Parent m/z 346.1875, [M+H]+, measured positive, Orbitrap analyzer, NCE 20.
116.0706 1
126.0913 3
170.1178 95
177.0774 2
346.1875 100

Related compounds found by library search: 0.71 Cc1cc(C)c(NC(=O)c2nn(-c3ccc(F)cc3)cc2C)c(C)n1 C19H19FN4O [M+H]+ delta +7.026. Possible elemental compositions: C16H31Cl2F2N (+0.2 ppm), C17H23N5O3 (+0.4 ppm), C15H25F2N5S (+1.0 ppm), C11H29Cl2N7O (-2.4 ppm), C14H24FN5O4 (-2.9 ppm); 20 CHNOPSFCl formulas within 5 ppm. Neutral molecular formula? C17H23N5O3. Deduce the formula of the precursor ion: C17H24N5O3+. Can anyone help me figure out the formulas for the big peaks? 170.1178 C9H16NO2+. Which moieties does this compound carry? alcohol, tertiary amine, piperidine, pyrazole, pyrimidine. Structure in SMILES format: c1nc(OC2CCN(C3COCC3O)CC2)ncc1-c1cnn(C)c1.
